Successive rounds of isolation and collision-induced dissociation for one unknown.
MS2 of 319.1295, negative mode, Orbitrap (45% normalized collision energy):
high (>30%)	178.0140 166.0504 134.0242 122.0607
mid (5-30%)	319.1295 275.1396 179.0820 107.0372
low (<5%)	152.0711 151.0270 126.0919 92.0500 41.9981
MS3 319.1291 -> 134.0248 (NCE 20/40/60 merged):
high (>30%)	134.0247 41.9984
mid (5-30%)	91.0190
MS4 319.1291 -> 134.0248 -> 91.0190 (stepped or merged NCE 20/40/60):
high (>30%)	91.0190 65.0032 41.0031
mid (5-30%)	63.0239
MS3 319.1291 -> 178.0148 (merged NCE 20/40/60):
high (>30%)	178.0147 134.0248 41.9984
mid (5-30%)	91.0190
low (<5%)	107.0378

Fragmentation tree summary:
C16H19N2O5- -(C9H15NO3)-> C7H4NO2- -(CHNO)-> C6H3O-
C16H19N2O5- -(C8H15NO)-> C8H4NO4-
Adduct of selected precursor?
[M-H]-
Proposed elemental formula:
C16H20N2O5
Structure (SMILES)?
C1CCCCC(=O)N1CC(=O)Nc1ccc(C(=O)O)c(OC)c1
